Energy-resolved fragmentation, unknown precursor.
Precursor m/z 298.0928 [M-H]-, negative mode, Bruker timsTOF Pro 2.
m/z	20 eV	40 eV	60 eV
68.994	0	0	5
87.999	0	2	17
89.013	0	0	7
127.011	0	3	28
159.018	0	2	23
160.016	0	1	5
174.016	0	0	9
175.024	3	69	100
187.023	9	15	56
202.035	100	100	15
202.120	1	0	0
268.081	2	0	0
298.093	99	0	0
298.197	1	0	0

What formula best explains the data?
C12H12F3N5O
Identified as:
[(1R,4S)-4-{[3-(trifluoromethyl)-[1,2,4]triazolo[4,3-b]pyridazin-6-yl]amino}cyclopent-2-en-1-yl]methanol
Can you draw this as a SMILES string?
OCC1C=CC(Nc2ccc3nnc(C(F)(F)F)n3n2)C1
